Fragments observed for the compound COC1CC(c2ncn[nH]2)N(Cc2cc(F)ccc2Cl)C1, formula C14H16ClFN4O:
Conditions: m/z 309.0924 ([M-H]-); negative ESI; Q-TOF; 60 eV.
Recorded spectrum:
MZ = 81.033 94.040 94.043 106.042 122.074 133.052 134.040
Rel. Int. = 100 6 8 6 5 8 8
ion = [C5H5O-] [C4H4N3-] - [C5H4N3-] - [C6H5N4-] [C8H5FN-]
CCS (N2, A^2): 182.7
